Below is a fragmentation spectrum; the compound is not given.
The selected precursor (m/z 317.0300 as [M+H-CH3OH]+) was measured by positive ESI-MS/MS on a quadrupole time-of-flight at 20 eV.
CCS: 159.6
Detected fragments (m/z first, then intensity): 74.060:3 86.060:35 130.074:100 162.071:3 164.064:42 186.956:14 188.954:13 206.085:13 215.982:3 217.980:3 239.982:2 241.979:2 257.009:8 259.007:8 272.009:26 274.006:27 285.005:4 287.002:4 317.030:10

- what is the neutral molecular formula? C13H18BrFN2O3
- Report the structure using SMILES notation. COC(CN(CC(N)=O)Cc1cc(Br)ccc1F)OC
